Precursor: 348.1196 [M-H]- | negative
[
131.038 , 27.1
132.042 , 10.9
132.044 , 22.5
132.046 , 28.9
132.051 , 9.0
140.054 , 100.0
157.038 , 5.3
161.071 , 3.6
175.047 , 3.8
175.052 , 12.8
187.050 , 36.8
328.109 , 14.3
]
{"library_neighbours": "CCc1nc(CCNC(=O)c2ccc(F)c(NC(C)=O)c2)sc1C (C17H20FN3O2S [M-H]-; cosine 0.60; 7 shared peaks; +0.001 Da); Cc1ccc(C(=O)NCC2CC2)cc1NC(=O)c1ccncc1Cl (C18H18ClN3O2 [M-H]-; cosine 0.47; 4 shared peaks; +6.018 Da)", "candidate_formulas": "C17H20FN3O2S (+2.4 ppm), C16H25ClFNO2S (-2.8 ppm), C20H19N3OS (+5.7 ppm), C11H20ClF4N5O (-6.8 ppm), C16H28ClNOS2 (-9.2 ppm); 74 CHNOPSFCl formulas within 10 ppm", "formula": "C17H20FN3O2S", "precursor_ion": "C17H19FN3O2S-", "fragments": "175.052 C9H7N2O2-; 161.071 C9H9N2O-; 140.054 C7H10NS-; 132.044 C8H6NO-", "name": "3-acetamido-4-fluoro-N-{2-[2-(propan-2-yl)-1,3-thiazol-4-yl]ethyl}benzamide", "smiles": "CC(=O)Nc1cc(C(=O)NCCc2csc(C(C)C)n2)ccc1F", "instrument": "Bruker timsTOF Pro 2", "collision_energy": "40 eV", "ccs": "183.2"}
